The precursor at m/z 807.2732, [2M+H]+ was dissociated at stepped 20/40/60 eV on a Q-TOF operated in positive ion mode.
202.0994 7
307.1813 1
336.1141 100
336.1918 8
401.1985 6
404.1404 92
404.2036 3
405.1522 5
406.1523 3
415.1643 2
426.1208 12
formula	C23H18FN3O3
precursor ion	C46H37F2N6O6+
smiles	Cc1ccc(O)c(-c2n[nH]c3c2C(c2ccccc2F)N(Cc2ccco2)C3=O)c1
